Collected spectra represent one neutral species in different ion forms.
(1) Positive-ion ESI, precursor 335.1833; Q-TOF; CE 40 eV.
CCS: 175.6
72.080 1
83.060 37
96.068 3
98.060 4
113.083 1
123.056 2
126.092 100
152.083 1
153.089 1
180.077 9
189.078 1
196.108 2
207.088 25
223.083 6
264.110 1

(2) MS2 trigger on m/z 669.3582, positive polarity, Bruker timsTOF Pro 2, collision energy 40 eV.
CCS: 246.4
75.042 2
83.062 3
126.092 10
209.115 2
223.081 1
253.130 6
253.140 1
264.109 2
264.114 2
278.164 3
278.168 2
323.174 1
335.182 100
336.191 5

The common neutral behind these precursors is 334.1760 from 335.1833 as [M+H]+, 334.1755 from 669.3582 as [2M+H]+.
What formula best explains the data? C15H22N6O3. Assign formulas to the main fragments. from the [M+H]+ precursor, 223.083 C9H11N4O3+, 207.088 C9H11N4O2+, 180.077 C8H10N3O2+, 126.092 C7H12NO+, 83.060 C4H7N2+. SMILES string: c1(C(=O)NCC2OCCN(CC)C2c2cncn2C)nonc1C.
